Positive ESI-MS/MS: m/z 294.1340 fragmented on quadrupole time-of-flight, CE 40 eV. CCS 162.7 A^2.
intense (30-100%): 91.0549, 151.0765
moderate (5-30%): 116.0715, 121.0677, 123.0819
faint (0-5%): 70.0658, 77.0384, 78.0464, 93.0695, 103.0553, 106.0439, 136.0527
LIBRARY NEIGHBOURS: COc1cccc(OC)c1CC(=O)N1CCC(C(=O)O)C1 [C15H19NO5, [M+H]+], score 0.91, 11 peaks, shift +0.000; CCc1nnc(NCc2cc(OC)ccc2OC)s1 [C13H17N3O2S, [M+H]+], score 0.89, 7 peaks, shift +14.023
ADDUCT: [M+H]+
CANDIDATE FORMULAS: C15H19NO5 (+1.4 ppm), C16H23NS2 (-1.6 ppm), C13H24FNOS2 (-5.5 ppm), C10H19F4NO4 (+5.8 ppm); 22 CHNOPSFCl formulas within 10 ppm
FORMULA: C15H19NO5
FRAGMENTS: 151.0765 C9H11O2+, 121.0677 C8H9O+, 91.0549 C7H7+
RDBE: 7
SMILES: O(C)c1cccc(OC)c1CC(=O)N1CCCC1C(=O)O
NAME: 1-[2-(2,6-dimethoxyphenyl)acetyl]pyrrolidine-2-carboxylic acid
